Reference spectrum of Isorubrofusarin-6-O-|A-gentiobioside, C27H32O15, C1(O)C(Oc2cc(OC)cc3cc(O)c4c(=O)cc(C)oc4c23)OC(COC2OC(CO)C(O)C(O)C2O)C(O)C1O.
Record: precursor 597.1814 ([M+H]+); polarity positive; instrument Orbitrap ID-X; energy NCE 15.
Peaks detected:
273.0758 (100), 435.1283 (82), 597.1803 (9)
